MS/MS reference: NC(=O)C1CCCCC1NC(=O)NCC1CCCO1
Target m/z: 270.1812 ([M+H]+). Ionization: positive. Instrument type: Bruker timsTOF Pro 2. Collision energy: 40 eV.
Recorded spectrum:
126.0921 100 C7H12NO+
81.0699 72 C6H9+
109.0652 45 C7H9O+
102.0913 31 C5H12NO+
83.0853 27 C6H11+
85.0651 27 C5H9O+
98.0967 18 C6H12N+
124.0756 16 C7H10NO+
79.0539 13 C6H7+
82.0660 9 C5H8N+
108.0809 8 C7H10N+
169.0978 7 C8H13N2O2+
152.0719 7 C8H10NO2+
67.0547 7 C5H7+
83.0495 3 C5H7O+
84.0819 3 C5H10N+
Collision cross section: 159.3
